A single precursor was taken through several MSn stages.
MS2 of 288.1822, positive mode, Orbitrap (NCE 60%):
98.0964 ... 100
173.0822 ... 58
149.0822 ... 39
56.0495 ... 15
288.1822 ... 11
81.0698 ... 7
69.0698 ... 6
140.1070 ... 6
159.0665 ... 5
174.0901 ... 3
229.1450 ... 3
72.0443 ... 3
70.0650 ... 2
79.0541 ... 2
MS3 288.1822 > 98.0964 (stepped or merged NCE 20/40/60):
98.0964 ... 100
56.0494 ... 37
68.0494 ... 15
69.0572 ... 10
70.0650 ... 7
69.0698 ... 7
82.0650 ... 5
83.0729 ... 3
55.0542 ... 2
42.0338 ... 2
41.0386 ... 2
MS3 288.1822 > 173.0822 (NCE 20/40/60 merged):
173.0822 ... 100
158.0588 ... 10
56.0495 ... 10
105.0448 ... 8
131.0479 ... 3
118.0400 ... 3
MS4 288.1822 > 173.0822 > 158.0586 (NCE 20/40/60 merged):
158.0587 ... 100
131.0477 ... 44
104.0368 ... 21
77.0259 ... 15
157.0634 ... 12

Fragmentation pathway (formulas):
C15H22N5O+ -(C9H10N4O)-> C6H12N+
C15H22N5O+ -(C6H13NO)-> C9H9N4+ -(CH3)-> C8H6N4+
Adduct: [M+H]+. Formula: C15H21N5O. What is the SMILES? CC(=O)N1CCC(C)C(N(C)c2ncnc3[nH]ccc23)C1.
